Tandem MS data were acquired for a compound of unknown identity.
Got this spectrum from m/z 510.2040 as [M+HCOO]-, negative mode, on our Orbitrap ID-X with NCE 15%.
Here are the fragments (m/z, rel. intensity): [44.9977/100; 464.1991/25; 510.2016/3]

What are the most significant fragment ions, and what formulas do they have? 464.1991 C26H27FN3O4-
Any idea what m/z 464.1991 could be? C26H27FN3O4-
Neutral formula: C26H28FN3O4
Structure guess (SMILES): Cc1ccc2c(c1)C(=O)N(CCCC(=O)N1CCC(C(=O)NCc3ccc(F)cc3)CC1)C2=O
